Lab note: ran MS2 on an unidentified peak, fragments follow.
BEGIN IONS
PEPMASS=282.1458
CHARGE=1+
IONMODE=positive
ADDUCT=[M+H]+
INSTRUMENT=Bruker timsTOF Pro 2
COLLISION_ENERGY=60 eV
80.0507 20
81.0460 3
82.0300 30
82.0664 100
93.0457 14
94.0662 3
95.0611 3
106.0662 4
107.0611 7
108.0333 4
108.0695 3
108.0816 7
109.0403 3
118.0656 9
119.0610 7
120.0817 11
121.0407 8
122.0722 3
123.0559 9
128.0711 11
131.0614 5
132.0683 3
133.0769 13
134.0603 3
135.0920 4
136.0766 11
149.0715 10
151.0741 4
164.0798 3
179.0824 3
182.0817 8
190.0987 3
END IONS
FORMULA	C13H19N3O4
SMILES	O(C)Cc1nc(OC)cc(N2CCC(C(=O)O)CC2)n1
